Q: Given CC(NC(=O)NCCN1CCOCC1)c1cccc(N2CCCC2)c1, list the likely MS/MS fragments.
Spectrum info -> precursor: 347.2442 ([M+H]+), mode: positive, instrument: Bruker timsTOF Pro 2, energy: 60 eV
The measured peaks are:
less abundant [5–30 %]: 157.0972, 146.0973, 132.0813, 131.0723, 130.0658, 117.0578, 105.0704, 87.0555, 70.0653 | abundant [> 30 %]: 174.1286, 172.1131, 114.0918
CCS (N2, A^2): 189.3
